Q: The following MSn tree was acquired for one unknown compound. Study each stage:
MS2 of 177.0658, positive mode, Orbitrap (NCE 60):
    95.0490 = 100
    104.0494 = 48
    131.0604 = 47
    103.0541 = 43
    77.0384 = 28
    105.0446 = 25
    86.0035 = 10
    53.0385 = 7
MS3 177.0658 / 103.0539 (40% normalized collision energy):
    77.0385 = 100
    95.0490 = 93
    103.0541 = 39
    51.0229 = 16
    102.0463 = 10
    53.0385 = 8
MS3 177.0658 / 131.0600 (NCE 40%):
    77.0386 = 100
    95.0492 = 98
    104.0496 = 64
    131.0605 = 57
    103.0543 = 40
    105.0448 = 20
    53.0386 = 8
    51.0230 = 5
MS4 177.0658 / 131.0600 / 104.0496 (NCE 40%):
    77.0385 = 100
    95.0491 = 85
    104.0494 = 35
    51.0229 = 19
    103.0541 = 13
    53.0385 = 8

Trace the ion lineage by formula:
C9H9N2O2+, minus CH2O2 gives C8H7N2+, minus CHN gives C7H6N+
Question: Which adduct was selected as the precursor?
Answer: [M+H]+
Question: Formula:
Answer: C9H8N2O2
Question: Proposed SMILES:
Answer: O=C(O)Cn1ncc2ccccc21
